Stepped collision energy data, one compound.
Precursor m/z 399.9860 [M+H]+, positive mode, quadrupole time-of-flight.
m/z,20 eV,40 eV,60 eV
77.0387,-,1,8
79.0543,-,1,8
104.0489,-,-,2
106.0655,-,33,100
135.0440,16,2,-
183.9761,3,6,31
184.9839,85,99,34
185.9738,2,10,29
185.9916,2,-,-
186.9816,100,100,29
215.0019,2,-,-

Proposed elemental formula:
C15H14BrNO5S
Annotation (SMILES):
N(c1ccc(C)cc1Br)S(=O)(=O)c1cc(C(=O)O)ccc1OC
